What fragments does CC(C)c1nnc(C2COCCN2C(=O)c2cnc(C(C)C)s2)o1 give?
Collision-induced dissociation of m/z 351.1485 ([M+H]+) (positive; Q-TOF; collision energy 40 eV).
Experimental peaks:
>30%: m/z 126.0376 [C6H8NS+] 154.0326 [C7H8NOS+]
5-30%: m/z 83.9902 [C3H2NS+]
<5%: m/z 128.0334 156.0285 183.0593 [C8H11N2OS+] 197.0376 [C8H9N2O2S+] 239.0850 [C11H15N2O2S+]
